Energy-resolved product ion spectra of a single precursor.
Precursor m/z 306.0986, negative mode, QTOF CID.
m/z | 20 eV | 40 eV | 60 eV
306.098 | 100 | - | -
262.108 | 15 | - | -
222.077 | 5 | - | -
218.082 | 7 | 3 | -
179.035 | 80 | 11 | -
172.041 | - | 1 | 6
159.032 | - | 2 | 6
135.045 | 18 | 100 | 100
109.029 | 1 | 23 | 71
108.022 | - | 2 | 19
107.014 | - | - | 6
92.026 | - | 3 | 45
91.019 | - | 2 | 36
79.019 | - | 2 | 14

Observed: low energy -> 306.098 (C15H16NO6-) base peak; high energy -> 135.045 (C8H7O2-) base peak.
Adduct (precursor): [M-H]-
Based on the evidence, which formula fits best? C15H17NO6
Structure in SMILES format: O=C(O)CC1CN(C(=O)c2cccc3c2OCCO3)CCO1
